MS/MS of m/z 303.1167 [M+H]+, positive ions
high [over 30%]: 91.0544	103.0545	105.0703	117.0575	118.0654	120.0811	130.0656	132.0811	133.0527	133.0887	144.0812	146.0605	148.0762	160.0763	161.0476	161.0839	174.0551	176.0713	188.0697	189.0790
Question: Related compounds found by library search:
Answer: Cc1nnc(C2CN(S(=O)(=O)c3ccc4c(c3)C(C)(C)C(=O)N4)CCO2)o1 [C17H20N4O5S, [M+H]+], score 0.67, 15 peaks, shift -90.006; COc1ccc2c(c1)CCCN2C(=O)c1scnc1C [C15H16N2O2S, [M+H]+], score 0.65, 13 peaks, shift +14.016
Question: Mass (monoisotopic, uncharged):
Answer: 302.1089
Question: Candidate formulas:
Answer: C16H18N2O2S (+1.7 ppm), C17H19O3P (+7.4 ppm), C8H17ClF2N6O2 (+8.2 ppm); 49 CHNOPSFCl formulas within 10 ppm
Question: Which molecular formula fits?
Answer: C16H18N2O2S
Question: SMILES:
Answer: COc1ccc(C)c2c1N(C(=O)c1cnc(C)s1)CCC2
Question: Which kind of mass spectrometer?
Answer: Bruker timsTOF Pro 2
Question: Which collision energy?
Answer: 60 eV
Question: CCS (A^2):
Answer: 169.3
